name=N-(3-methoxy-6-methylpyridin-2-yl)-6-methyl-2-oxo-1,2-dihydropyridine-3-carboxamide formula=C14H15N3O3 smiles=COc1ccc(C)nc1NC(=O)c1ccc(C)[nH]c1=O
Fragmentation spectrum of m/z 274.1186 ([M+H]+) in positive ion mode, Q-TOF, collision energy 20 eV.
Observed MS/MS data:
large [30-100%]: 136.0397,139.0871,274.1189 | medium [5-30%]: 256.1081
